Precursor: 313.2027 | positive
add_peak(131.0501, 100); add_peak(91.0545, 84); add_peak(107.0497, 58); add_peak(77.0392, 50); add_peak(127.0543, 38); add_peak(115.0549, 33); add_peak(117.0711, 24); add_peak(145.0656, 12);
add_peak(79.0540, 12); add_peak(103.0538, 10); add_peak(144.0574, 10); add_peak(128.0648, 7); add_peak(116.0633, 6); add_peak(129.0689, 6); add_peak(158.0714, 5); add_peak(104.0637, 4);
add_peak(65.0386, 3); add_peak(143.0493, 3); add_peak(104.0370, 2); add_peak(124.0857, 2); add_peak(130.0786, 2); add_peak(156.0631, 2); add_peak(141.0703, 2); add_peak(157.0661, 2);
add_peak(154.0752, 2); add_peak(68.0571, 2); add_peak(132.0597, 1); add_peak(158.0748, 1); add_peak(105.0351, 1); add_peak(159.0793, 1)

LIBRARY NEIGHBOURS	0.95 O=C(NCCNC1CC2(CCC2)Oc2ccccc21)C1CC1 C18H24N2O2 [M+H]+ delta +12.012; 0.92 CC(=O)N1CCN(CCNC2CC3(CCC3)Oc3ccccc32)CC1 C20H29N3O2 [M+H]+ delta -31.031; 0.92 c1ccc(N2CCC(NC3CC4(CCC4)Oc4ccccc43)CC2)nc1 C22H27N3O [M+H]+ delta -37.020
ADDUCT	[M+H]+
NEUTRAL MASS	312.1950
FORMULA	C18H24N4O
SMILES	CC(CCn1cncn1)NC1CC2(CCC2)Oc2ccccc21
NAME	N-[4-(1H-1,2,4-triazol-1-yl)butan-2-yl]-3,4-dihydrospiro[1-benzopyran-2,1'-cyclobutan]-4-amine
INSTRUMENT	Bruker timsTOF Pro 2
COLLISION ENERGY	60 eV
CCS	172.4
